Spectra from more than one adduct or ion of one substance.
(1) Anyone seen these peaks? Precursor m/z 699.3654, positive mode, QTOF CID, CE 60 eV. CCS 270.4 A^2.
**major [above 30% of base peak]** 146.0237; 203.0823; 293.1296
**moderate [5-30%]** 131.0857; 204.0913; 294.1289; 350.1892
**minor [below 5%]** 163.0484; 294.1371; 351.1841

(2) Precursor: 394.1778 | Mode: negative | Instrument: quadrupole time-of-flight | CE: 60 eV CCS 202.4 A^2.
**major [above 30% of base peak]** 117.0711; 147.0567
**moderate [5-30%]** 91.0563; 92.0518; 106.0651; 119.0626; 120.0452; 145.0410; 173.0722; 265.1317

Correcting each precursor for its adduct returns 349.1791 from 699.3654 as [2M+H]+; 349.1796 from 394.1778 as [M+HCOO]-.
1. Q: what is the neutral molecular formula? C21H23N3O2
2. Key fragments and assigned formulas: from the [2M+H]+ precursor, 293.1296 C18H17N2O2+, 203.0823 C11H11N2O2+, 163.0484 C8H7N2O2+, 146.0237 C8H4NO2+, 131.0857 C10H11+
3. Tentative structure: O=C(Nc1cccc(C(=O)N2CC(Cc3ccccc3)C2)c1)NC1CC1
4. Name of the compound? 1-[3-(3-benzylazetidine-1-carbonyl)phenyl]-3-cyclopropylurea
